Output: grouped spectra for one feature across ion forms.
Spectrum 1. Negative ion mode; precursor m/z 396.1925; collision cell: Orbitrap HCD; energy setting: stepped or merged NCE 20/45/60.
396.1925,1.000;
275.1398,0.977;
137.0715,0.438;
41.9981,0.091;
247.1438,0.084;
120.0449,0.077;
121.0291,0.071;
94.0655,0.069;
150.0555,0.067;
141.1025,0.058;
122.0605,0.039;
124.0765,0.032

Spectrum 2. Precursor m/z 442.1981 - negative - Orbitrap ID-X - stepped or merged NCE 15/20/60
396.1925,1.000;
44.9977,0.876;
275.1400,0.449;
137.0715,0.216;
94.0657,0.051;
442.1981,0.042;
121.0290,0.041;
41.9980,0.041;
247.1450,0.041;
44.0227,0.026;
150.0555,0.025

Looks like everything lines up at 397.1998 from 396.1925 as [M-H]-, 397.1999 from 442.1981 as [M+HCOO]- neutral.
Formula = C22H27N3O4
Fragments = from the [M-H]- precursor, 275.1398 C15H19N2O3-, 247.1438 C14H19N2O2-, 137.0715 C7H9N2O-, 120.0449 C7H6NO-, 41.9981 CNO-
Smiles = Cc1cc(C)c(C(=O)N2CCC(CC(=O)NCc3ccc4c(c3)OCO4)CC2)[nH]1
Name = N-[(2H-1,3-BENZODIOXOL-5-YL)METHYL]-2-[1-(3,5-DIMETHYL-1H-PYRROLE-2-CARBONYL)PIPERIDIN-4-YL]ACETAMIDE
